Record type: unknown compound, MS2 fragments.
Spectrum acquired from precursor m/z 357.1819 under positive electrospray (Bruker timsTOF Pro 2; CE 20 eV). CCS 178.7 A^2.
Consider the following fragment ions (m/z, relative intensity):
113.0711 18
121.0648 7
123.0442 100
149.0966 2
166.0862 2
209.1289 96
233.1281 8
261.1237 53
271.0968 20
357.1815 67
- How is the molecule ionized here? [M+H]+
- Neutral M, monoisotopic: 356.1736
- Interpreted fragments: 261.1237 C14H17N2O3+; 233.1281 C13H17N2O2+; 209.1289 C11H17N2O2+; 123.0442 C7H7O2+; 113.0711 C5H9N2O+
- Composition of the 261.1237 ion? C14H17N2O3+
- Based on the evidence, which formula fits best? C20H24N2O4
- rdbe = 10
- Which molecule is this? 1-[4-(3,5-dimethylfuran-2-carbonyl)piperazin-1-yl]-2-(3-methoxyphenyl)ethan-1-one
- What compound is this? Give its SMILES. COc1cccc(CC(=O)N2CCN(C(=O)c3oc(C)cc3C)CC2)c1
